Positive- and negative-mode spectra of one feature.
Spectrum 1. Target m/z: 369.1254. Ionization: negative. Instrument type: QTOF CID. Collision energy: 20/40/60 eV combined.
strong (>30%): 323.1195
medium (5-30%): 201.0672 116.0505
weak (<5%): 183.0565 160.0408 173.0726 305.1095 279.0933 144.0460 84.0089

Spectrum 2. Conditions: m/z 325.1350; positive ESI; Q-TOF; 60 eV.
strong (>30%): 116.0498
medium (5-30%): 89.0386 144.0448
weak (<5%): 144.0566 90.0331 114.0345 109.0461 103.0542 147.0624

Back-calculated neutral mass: 324.1272 from 369.1254 as [M+HCOO]-, 324.1277 from 325.1350 as [M+H]+.
1. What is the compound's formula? C19H17FN2O2
2. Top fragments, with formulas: from the [M+HCOO]- precursor, 323.1195 C19H16FN2O2-; 201.0672 C11H9N2O2-; 183.0565 C11H7N2O-; 160.0408 C9H6NO2-; 116.0505 C8H6N-
3. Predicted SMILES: N#CCc1cccc(C(=O)N2CC(O)CC2c2cccc(F)c2)c1
